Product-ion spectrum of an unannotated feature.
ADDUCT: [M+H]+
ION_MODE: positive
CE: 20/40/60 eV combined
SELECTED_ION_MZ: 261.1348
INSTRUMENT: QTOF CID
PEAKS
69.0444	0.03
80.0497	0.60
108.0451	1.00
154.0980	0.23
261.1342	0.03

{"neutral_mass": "260.1273", "precursor_ion": "C13H17N4O2+", "formula": "C13H16N4O2", "smiles": "O=C(Cc1ccc[nH]1)NC1CC(O)C1n1cccn1"}
